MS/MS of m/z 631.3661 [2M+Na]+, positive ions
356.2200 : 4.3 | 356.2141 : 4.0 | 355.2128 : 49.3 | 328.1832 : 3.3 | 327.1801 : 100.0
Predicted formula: C16H24N4O2. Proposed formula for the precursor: C32H48N8NaO4+. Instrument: Bruker timsTOF Pro 2. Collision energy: stepped 20/40/60 eV.
